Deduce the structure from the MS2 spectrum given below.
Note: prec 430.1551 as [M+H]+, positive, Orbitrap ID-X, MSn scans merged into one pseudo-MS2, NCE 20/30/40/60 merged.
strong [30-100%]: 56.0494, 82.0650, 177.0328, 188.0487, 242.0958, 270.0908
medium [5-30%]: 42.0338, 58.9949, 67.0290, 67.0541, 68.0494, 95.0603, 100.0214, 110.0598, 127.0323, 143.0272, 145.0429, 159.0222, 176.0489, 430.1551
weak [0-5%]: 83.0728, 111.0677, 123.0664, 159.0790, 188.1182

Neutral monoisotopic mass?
429.1471
Elemental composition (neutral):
C20H23N5O4S
Predicted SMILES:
CCn1cnc(S(=O)(=O)N2CCC(C(=O)Nc3cccc(-c4ccno4)c3)CC2)c1
Structure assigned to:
1-[(1-ETHYL-1H-IMIDAZOL-4-YL)SULFONYL]-N-[3-(1,2-OXAZOL-5-YL)PHENYL]PIPERIDINE-4-CARBOXAMIDE
